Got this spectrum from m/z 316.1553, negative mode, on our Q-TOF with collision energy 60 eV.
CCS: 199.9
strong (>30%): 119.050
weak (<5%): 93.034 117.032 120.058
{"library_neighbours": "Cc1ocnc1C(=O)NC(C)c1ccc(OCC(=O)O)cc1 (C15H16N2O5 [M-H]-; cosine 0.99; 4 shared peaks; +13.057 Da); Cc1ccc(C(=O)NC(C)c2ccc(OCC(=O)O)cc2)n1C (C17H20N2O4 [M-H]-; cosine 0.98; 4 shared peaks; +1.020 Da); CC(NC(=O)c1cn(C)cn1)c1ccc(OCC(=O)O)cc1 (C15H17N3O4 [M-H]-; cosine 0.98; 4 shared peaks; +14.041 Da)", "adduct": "[M-H]-", "formula": "C18H23NO4", "fragments": "119.050 C8H7O-; 93.034 C6H5O-", "groups": "carboxylic acid, amide, benzene ring", "smiles": "CC(NC(=O)C1CCC=CCC1)c1ccc(OCC(=O)O)cc1", "name": "2-(4-{1-[(cyclohept-4-en-1-yl)formamido]ethyl}phenoxy)acetic acid"}
